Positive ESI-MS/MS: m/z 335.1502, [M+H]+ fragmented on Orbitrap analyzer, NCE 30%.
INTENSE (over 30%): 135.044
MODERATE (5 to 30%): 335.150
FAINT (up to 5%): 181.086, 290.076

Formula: C19H18N4O2
Name: N-[(2H-1,3-BENZODIOXOL-5-YL)METHYL]-6-METHYL-3-(4-METHYLPHENYL)-1,2,4-TRIAZIN-5-AMINE
Smiles: Cc1ccc(-c2nnc(C)c(NCc3ccc4c(c3)OCO4)n2)cc1
